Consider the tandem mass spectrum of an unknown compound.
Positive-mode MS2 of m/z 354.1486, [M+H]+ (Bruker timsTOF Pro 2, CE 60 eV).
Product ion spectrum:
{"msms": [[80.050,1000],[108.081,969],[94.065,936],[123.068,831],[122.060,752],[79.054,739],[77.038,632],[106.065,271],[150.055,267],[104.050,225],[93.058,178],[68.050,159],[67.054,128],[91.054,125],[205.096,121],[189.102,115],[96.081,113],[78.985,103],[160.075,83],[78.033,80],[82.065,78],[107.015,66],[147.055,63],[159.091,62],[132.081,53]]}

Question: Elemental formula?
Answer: C16H23N3O4S
Question: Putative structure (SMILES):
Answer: CCc1cc(C(=O)NC2C3CC2N(CCS(C)(=O)=O)C3)cc(=O)[nH]1
